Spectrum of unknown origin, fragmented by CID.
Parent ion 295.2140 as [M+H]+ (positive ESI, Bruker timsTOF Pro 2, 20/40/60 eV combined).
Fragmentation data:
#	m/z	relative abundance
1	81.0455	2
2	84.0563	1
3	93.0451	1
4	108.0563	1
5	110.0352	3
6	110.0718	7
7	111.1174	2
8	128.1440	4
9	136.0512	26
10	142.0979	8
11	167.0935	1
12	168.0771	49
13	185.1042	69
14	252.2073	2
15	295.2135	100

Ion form [M+H]+; neutral M computed as 295.2140 - 1.0073 = 294.2067.
For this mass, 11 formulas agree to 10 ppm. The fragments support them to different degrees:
C8H26N10S +1.6 ppm, 91%
C13H31N2O3P -1.7 ppm, 98%
C15H26N4O2 +3.9 ppm, 100%
Selected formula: C15H26N4O2 (error +3.9 ppm, RDBE 5).
How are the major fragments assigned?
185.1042 C7H13N4O2+, loss of C8H14
168.0771 C7H10N3O2+, loss of C8H17N
142.0979 C6H12N3O+, loss of C9H15NO
136.0512 C6H6N3O+, loss of C9H21NO
128.1440 C8H18N+, loss of C7H9N3O2
110.0718 C5H8N3+, loss of C10H19NO2
Annotated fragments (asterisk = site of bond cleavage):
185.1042 *NC(=O)Nc1ccn(CCOC)n1
168.0771 *C(=O)Nc1ccn(CCOC)n1
142.0979 *Nc1ccn(CCOC)n1
136.0512 *CCn1ccc(NC(*)=O)n1
Result: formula C15H26N4O2, SMILES COCCn1ccc(NC(=O)NC2CCC(C)(C)CC2)n1
